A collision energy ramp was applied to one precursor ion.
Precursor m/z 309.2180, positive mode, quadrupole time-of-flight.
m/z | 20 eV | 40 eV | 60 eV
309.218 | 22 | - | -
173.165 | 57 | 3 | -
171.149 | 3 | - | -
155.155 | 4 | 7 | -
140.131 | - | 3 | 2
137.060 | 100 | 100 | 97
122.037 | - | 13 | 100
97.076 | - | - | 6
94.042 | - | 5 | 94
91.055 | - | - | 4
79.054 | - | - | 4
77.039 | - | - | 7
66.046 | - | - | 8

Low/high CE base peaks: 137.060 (C8H9O2+) / 122.037 (C7H6O2+).
{"adduct": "[M+H]+", "fragments": "173.165 C9H21N2O+, 137.060 C8H9O2+, 122.037 C7H6O2+, 94.042 C6H6O+", "formula": "C17H28N2O3", "smiles": "C1(C)CN(CC(C)(C)O)CCN1Cc1ccc(O)c(OC)c1", "name": "4-{[4-(2-hydroxy-2-methylpropyl)-2-methylpiperazin-1-yl]methyl}-2-methoxyphenol"}
